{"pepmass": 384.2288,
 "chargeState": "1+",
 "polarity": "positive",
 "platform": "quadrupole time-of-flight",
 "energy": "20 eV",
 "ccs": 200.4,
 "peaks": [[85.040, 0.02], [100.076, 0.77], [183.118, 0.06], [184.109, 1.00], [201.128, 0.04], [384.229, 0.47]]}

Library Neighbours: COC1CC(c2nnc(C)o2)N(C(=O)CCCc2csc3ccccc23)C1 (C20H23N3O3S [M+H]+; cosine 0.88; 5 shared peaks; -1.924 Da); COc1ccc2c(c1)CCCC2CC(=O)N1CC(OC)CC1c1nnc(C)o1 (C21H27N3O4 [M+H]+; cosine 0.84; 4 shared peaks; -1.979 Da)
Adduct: [M+H]+
Formula: C22H29N3O3
Fragments: 201.128 C14H17O+, 184.109 C8H14N3O2+, 183.118 C14H15+, 100.076 C5H10NO+
Rdbe: 10
Smiles: COC1CC(c2nnc(C)o2)N(C(=O)CC2CCC(c3ccccc3)CC2)C1
Name: 1-[(2R,4R)-4-methoxy-2-(5-methyl-1,3,4-oxadiazol-2-yl)pyrrolidin-1-yl]-2-(4-phenylcyclohexyl)ethan-1-one
